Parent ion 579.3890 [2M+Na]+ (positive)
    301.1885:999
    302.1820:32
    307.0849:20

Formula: C16H26N2O2
Precursor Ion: C32H52N4NaO4+
Smiles: N(C(=O)C1CCC(CC)CC1)C(C)c1c(C)noc1C
Instrument: Bruker timsTOF Pro 2
Collision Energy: stepped 20/40/60 eV
Ccs: 243.7
